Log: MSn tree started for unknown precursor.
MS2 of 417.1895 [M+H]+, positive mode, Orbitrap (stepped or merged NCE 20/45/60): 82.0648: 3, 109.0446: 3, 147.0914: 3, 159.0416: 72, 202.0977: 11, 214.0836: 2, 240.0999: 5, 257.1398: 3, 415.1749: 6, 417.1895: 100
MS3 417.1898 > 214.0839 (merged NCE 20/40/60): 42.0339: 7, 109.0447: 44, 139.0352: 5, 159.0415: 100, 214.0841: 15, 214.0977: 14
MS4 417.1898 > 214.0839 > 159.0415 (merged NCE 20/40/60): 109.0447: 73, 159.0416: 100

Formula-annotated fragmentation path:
C22H24F3N4O+ -(C11H13N3O)-> C11H11F3N+ -(C3H5N)-> C8H6F3+
Question: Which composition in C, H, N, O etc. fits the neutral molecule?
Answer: C22H23F3N4O
Question: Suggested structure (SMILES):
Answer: Cn1nc(C2CCN(Cc3cccc(C(F)(F)F)c3)CC2)n(-c2ccccc2)c1=O
